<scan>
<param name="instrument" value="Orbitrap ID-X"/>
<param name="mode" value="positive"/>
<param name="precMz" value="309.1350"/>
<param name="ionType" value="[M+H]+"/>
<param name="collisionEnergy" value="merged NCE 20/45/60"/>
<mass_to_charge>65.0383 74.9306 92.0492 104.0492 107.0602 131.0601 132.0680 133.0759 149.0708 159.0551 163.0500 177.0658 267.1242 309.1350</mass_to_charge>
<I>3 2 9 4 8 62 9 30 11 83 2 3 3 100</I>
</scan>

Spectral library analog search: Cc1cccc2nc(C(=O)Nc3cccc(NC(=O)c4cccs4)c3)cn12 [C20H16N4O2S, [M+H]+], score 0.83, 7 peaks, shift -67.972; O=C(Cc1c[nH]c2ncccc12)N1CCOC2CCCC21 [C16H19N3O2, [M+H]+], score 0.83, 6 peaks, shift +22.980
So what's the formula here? C17H16N4O2
Structure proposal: n1cn(C)c2c(C(=O)Nc3ccc(NC(C)=O)cc3)cccc12
